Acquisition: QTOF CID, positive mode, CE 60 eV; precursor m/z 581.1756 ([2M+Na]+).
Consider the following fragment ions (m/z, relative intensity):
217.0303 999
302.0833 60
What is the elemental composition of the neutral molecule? C14H17NO3S
Which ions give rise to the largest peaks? 302.0833 C14H17NNaO3S+
